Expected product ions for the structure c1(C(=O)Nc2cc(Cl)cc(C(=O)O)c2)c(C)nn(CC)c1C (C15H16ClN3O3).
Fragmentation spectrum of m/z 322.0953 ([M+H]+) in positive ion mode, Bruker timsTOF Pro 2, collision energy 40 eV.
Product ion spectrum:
major (> 30 %) at m/z 97.076 [C5H9N2+] 123.056 [C6H7N2O+] 125.107 [C7H13N2+] 151.087 [C8H11N2O+].
moderate (5–30 %) at m/z 170.000 [C7H5ClNO2+].
minor (≤ 5 %) at m/z 99.000 122.048 126.011 [C6H5ClN+] 140.069 154.990 [C7H4ClO2+] 197.996 [C8H5ClNO3+].
